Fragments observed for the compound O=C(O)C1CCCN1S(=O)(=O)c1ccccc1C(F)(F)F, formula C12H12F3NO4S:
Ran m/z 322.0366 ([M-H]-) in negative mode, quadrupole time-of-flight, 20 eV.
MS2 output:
# MAJOR (30-100%)
208.9889 [C7H4F3O2S-]; 145.0270 [C7H4F3-]
# MODERATE (5-30%)
322.0381 [C12H11F3NO4S-]
# MINOR (0-5%)
161.0222
